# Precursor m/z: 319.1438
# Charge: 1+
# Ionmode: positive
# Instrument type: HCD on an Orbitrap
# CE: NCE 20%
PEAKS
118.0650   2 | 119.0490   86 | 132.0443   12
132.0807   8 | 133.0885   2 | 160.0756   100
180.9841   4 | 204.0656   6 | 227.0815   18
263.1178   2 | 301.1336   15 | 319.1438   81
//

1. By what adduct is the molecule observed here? [M+H]+
2. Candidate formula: C20H18N2O2
3. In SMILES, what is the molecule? Cc1ccc(-c2cc(C(=O)N3CCCc4ccccc43)no2)cc1
